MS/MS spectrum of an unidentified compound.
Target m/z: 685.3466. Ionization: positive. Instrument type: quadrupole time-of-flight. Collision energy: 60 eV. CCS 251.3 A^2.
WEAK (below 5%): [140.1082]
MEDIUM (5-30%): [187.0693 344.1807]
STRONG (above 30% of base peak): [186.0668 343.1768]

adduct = [2M+H]+
neutral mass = 342.1692
precursor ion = C36H45N8O6+
fragments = 343.1768 C18H23N4O3+; 186.0668 C10H8N3O+
formula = C18H22N4O3
rdbe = 10
groups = carboxylic acid, amide, benzene ring
smiles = Cc1cc(C(=O)N2CCCC(CC(=O)O)CC2)ccc1-n1cncn1
name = 2-{1-[3-methyl-4-(1H-1,2,4-triazol-1-yl)benzoyl]azepan-4-yl}acetic acid
